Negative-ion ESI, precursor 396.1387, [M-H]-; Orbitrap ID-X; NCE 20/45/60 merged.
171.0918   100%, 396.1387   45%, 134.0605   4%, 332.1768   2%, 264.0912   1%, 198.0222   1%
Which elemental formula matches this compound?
C21H23N3O3S
Molecular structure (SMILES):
CC(=O)c1ccc(S(=O)(=O)NCCn2nc(C)c(-c3ccccc3)c2C)cc1
